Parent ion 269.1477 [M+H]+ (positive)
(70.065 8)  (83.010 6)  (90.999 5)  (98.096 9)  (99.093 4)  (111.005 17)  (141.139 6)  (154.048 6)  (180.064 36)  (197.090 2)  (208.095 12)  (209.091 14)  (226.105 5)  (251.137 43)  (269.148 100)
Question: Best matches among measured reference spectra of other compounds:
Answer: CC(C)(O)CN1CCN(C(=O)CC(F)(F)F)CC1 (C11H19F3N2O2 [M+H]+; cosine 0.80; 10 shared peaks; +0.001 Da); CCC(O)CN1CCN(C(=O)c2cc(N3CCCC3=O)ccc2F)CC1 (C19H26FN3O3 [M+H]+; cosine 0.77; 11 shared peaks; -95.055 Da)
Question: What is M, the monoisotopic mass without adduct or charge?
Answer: 268.1399
Question: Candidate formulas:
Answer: C11H19F3N2O2 (+2.1 ppm), C16H22ClF (+3.8 ppm), C9H24N4OS2 (+4.7 ppm); 14 CHNOPSFCl formulas within 10 ppm
Question: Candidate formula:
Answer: C11H19F3N2O2
Question: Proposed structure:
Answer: CCC(O)CN1CCN(C(=O)CC(F)(F)F)CC1
Question: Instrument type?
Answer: Bruker timsTOF Pro 2
Question: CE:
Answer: stepped 20/40/60 eV
Question: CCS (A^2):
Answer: 157.3
